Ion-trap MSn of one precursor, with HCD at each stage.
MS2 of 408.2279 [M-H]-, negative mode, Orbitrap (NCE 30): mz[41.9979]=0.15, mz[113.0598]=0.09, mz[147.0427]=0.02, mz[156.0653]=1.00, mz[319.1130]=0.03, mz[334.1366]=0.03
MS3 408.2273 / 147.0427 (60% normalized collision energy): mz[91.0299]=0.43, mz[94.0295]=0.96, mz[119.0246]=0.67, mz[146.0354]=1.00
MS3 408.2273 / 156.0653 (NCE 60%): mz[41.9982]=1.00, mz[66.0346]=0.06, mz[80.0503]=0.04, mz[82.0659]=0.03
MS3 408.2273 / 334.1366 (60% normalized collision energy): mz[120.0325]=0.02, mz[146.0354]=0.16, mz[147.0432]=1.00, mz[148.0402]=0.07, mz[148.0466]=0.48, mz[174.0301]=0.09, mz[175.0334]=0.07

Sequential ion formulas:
C24H30N3O3-, minus C17H25O2 gives C7H5N3O-
Q: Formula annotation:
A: C24H31N3O3
Q: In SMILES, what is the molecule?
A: CCC(C)C(NC(=O)N1CCN(C(c2ccccc2)c2ccccc2)CC1)C(=O)O
Q: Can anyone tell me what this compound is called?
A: rac-(2S,3R)-2-[(4-benzhydrylpiperazine-1-carbonyl)amino]-3-methyl-pentanoic acid
